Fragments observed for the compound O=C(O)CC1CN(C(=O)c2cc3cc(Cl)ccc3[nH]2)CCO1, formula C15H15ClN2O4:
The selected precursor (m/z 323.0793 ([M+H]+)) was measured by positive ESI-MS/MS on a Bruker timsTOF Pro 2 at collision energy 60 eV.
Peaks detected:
86.0605 5 "C4H8NO+" | 123.0000 100 | 150.0110 47 "C8H5ClN+" | 178.0059 28 "C9H5ClNO+"
CCS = 170.9
